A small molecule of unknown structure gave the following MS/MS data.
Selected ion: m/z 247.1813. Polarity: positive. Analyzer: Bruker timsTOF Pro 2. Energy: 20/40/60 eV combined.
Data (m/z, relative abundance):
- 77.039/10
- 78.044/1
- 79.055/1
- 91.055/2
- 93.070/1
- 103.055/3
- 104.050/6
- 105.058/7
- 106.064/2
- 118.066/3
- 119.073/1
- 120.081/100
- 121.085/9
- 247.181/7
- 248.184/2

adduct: [M+H]+
formula: C15H22N2O
smiles: CN(CC(=O)NC1CCCCC1)c1ccccc1
